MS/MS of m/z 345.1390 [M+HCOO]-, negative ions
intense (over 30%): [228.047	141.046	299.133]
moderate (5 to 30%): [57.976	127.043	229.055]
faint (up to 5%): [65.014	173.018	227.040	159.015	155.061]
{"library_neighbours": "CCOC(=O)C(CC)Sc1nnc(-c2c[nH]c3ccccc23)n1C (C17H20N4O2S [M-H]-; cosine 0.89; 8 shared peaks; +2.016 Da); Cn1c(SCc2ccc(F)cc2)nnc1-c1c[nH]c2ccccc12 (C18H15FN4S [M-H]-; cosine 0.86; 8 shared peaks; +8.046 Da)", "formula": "C16H20N4S", "groups": "thioether, benzene ring, indole", "smiles": "CC(C)CCSc1nnc(-c2c[nH]c3ccccc23)n1C", "instrument": "Orbitrap ID-X, MSn scans merged into one pseudo-MS2", "collision_energy": "merged NCE 20/30/40/60"}
